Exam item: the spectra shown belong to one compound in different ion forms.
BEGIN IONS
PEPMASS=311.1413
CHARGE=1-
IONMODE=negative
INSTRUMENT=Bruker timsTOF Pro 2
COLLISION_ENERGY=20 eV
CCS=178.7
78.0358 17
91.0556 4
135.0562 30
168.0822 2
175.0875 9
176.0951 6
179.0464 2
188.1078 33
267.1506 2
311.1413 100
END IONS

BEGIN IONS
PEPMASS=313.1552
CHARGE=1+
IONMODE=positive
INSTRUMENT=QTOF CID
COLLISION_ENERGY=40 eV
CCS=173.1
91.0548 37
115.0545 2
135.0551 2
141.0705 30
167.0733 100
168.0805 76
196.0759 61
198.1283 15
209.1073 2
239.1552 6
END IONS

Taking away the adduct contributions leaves 312.1486 from 311.1413 as [M-H]-, 312.1479 from 313.1552 as [M+H]+.
Formula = C18H20N2O3
Fragments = from the [M-H]- precursor, 188.1078 C12H14NO-, 176.0951 C10H12N2O-, 175.0875 C10H11N2O-, 135.0562 C7H7N2O-, 78.0358 C5H4N-
Smiles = CCC(Cc1ccccc1)N(C)C(=O)c1ccnc(C(=O)O)c1
